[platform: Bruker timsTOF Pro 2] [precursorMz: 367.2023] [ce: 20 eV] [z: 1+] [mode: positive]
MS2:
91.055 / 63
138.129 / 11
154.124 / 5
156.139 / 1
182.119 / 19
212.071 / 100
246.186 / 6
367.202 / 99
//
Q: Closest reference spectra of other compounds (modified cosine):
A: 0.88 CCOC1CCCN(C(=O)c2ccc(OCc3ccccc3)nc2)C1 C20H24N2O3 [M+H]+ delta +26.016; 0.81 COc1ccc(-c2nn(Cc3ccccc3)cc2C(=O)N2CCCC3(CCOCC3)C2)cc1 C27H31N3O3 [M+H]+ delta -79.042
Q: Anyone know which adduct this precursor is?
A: [M+H]+
Q: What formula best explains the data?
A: C22H26N2O3
Q: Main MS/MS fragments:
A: 212.071 C13H10NO2+, 182.119 C10H16NO2+, 91.055 C7H7+
Q: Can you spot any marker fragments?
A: 91.055 = benzyl/tropylium
Q: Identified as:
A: 2-(benzyloxy)-5-[4-(oxolan-2-yl)piperidine-1-carbonyl]pyridine
Q: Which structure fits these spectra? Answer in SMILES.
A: O=C(c1ccc(OCc2ccccc2)nc1)N1CCC(C2CCCO2)CC1
